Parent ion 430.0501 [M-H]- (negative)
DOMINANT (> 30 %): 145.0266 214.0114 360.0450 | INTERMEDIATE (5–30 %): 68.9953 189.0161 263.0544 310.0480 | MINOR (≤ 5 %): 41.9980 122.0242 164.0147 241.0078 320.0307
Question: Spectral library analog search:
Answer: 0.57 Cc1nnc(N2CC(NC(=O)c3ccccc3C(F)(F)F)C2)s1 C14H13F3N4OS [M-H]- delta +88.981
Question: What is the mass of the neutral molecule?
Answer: 431.0568
Question: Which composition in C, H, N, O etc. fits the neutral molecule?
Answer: C17H10F9NO2
Question: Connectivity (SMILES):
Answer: O=C(Nc1ccc(C(O)(C(F)(F)F)C(F)(F)F)cc1)c1ccc(C(F)(F)F)cc1
Question: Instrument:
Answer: Orbitrap ID-X
Question: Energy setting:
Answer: NCE 60
